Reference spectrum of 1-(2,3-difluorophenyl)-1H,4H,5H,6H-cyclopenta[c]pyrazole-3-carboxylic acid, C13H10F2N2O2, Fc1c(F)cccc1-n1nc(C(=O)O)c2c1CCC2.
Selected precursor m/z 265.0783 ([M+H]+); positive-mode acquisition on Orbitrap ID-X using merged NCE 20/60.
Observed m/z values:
| m/z | rel. int. | ion |
|---|---|---|
| 265.078 | 100 | C13H11F2N2O2+ |
| 247.068 | 6 | C13H9F2N2O+ |
| 191.042 | 3 | C10H5F2N2+ |
| 153.038 | 38 |  |
| 141.026 | 2 |  |
| 140.031 | 4 |  |
| 80.049 | 3 |  |
| 53.039 | 9 |  |
